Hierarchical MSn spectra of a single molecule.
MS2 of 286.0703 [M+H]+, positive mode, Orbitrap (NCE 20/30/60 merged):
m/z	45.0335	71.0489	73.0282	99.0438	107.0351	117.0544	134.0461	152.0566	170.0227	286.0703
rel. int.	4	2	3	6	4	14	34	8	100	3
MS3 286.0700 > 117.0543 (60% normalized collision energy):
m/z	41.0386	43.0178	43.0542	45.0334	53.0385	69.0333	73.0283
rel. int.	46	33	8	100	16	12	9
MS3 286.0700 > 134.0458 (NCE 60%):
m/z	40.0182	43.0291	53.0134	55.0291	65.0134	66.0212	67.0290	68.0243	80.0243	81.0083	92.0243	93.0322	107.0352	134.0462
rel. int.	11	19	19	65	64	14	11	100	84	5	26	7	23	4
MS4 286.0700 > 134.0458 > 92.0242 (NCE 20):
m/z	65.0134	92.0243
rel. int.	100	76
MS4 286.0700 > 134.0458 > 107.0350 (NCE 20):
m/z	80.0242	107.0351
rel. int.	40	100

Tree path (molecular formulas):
C10H13ClN5O3+ -(C5H4ClN5)-> C5H9O3+
C10H13ClN5O3+ -(C5H9ClO3)-> C5H4N5+ -(CH2N2)-> C4H2N3+
C10H13ClN5O3+ -(C5H9ClO3)-> C5H4N5+ -(CHN)-> C4H3N4+
- Neutral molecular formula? C10H12ClN5O3
- What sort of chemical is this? Nucleosides, nucleotides, and analogues > Purine nucleosides > Purine 2-deoxyribonucleosides
- Please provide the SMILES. C(O)C1OC(n2cnc3c(N)nc(Cl)nc32)CC1O
- Which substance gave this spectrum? Cladribine
